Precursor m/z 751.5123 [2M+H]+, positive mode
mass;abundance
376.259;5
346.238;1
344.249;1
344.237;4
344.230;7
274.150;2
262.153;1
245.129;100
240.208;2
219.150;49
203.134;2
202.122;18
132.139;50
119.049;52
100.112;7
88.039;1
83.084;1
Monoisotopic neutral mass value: 375.2522. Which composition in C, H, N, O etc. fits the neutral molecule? C21H33N3O3. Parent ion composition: C42H67N6O6+. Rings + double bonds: 7. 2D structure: COC(CNC(=O)NC1CCN(C(=O)c2ccc(C)cc2)CC1)C(C)(C)C. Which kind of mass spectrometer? Bruker timsTOF Pro 2. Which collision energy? 60 eV. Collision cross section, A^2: 288.5.
